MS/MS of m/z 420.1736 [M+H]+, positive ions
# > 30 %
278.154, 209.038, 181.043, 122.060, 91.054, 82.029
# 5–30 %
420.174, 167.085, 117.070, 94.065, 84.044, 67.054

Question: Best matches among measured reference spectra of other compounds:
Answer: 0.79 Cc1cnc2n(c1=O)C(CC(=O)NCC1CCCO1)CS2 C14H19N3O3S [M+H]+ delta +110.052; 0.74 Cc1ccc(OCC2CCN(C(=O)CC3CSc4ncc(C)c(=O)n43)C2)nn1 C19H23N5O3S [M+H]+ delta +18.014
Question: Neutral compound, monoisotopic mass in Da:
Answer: 419.1667
Question: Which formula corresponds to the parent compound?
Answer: C24H25N3O2S
Question: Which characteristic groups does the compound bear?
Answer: amide, thioether, benzene ring, pyrimidine
Question: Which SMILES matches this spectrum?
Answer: O=c1c(C)cnc2n1C(CC(=O)NCCC(c1ccccc1)c1ccccc1)CS2
Question: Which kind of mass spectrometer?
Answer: Orbitrap ID-X, MSn scans merged into one pseudo-MS2
Question: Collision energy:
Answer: NCE 20/30/40/60 merged
